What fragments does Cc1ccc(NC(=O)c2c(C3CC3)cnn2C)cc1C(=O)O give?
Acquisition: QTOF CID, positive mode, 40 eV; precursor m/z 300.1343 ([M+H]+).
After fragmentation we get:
+++ [>30%]	91.055 [C7H7+]; 135.081; 121.077 [C7H9N2+]; 132.045 [C8H6NO+]; 123.092 [C7H11N2+]
++ [5-30%]	107.050 [C7H7O+]; 95.061 [C5H7N2+]; 226.098 [C13H12N3O+]; 107.086; 94.066 [C6H8N+]; 149.071 [C8H9N2O+]; 80.050
Ion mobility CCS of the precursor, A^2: 168.0
